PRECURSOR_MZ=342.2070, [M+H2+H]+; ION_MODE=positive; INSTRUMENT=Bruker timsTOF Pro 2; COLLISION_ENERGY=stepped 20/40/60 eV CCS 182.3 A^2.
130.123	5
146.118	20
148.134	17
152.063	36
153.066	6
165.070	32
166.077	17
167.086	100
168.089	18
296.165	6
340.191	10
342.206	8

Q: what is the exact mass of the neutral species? 339.1834
Formulas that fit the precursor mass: C13H27ClFN5O2 (+1.0 ppm), C15H31Cl2N3O (-1.0 ppm), C21H25NO3 (+1.9 ppm), C10H25N7O6 (-7.5 ppm), C16H23F2N5O (-8.8 ppm); 31 CHNOPSFCl formulas within 10 ppm
Determine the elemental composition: C21H25NO3
Annotate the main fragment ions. 296.165 C19H22NO2+; 167.086 C13H11+; 166.077 C13H10+; 165.070 C13H9+; 146.118 C7H16NO2+
Candidate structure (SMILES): CCOCC1CN(C(=O)C(c2ccccc2)c2ccccc2)CCO1
